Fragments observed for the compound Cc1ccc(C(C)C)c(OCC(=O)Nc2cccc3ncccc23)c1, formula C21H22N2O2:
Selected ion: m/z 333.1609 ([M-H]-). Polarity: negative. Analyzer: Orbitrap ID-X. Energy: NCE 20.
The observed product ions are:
144.0453:4 149.0971:27 275.1552:5 333.1607:100
